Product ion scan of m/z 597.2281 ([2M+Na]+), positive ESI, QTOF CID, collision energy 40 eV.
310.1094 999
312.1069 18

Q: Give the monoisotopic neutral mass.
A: 287.1191
Q: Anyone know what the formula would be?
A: C13H21NO4S
Q: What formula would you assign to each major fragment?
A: 310.1094 C13H21NNaO4S+
